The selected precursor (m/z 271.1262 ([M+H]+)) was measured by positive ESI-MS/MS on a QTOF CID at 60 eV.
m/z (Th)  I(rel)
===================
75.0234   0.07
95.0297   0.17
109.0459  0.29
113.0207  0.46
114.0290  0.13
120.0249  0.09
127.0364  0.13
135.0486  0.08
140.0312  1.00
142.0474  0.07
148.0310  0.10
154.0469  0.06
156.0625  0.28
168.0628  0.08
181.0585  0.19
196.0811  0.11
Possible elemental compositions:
C10H17F3N2O3 (-0.8 ppm), C6H16F2N8S (+0.9 ppm), C14H20FO2P (+1.6 ppm), C11H21F2O3P (-2.6 ppm), C13H16F2N2O2 (+3.5 ppm); 22 CHNOPSFCl formulas within 10 ppm
Elemental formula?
C13H16F2N2O2
Annotated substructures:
carboxylic acid; tertiary amine; aniline nitrogen; benzene ring; piperazine; aryl fluoride
Assigned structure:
Fc1ccc(F)cc1N1CCN(CCC(=O)O)CC1
